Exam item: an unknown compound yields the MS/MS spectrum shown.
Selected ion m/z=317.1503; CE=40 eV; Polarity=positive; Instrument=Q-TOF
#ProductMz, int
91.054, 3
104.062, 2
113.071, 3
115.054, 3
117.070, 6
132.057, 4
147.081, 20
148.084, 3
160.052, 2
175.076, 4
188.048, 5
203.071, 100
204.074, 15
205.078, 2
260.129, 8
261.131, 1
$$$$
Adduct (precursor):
[M+H]+
Elemental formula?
C17H20N2O4
Any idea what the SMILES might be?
COc1cc(C)cc2c(C)c(C(=O)N3CC(=O)NC(C)C3)oc12
Give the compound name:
4-(7-methoxy-3,5-dimethyl-1-benzofuran-2-carbonyl)-6-methylpiperazin-2-one
